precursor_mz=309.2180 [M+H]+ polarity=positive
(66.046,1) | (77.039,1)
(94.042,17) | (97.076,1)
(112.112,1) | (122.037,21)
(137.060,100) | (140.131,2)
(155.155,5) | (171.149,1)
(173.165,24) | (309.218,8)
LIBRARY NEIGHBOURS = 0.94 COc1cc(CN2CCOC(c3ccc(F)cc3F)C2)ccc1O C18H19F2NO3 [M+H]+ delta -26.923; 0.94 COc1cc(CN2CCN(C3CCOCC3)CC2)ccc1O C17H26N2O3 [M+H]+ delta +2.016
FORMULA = C17H28N2O3
SMILES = N1(CC(C)(C)O)CCN(Cc2ccc(O)c(OC)c2)C(C)C1
INSTRUMENT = Bruker timsTOF Pro 2
COLLISION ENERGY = stepped 20/40/60 eV
CCS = 180.7
